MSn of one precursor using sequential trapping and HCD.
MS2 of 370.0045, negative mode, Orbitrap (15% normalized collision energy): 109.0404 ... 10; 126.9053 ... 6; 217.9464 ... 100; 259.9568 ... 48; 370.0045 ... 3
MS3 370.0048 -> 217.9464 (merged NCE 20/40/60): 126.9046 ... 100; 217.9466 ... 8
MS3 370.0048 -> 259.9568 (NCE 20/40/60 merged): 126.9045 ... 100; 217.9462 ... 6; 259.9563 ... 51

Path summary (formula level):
C13H13IN3O2- -(C7H8N2O2)-> C6H5IN-
C13H13IN3O2- -(C5H6N2O)-> C8H7INO-
Determine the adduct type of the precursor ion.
[M-H]-
Which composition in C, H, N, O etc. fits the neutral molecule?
C13H14IN3O2
Annotated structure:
CC1=NNC(=O)C(CC(=O)Nc2ccc(I)cc2)C1
